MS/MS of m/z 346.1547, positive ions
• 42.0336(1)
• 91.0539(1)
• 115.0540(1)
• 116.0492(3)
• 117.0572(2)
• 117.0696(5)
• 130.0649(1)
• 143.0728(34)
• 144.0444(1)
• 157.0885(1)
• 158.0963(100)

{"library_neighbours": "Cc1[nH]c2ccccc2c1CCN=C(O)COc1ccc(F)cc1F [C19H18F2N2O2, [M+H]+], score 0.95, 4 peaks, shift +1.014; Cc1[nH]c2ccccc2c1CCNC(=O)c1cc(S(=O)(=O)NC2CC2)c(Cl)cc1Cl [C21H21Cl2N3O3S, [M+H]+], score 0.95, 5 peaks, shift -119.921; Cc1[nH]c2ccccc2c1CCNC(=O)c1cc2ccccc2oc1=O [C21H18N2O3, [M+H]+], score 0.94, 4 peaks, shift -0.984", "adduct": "[M+H]+", "candidate_formulas": "C21H19N3O2 (-0.9 ppm), C11H25FN3O6P (+2.7 ppm), C11H28N3O5PS (-3.8 ppm), C12H28ClN3O4S (-4.3 ppm); 30 CHNOPSFCl formulas within 5 ppm", "formula": "C21H19N3O2", "smiles": "Cn1cc(CCNC(=O)c2cc(=O)[nH]c3ccccc23)c2ccccc21", "instrument": "Orbitrap ID-X", "collision_energy": "NCE 60"}
